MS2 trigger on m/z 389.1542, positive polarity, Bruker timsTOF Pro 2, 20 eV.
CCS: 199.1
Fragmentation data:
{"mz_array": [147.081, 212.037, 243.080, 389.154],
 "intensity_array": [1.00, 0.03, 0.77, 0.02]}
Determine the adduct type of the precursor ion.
[M+H]+
Neutral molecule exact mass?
388.1457
Formula:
C20H24N2O4S
What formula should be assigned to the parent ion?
C20H25N2O4S+
Assign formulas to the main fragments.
212.037 C9H10NO3S+; 147.081 C10H11O+
Identify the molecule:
N-(5-hydroxy-1,2,3,4-tetrahydronaphthalen-1-yl)-3,4-dimethyl-5-(methylsulfamoyl)benzamide
Write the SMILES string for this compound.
CNS(=O)(=O)c1cc(C(=O)NC2CCCc3c(O)cccc32)cc(C)c1C
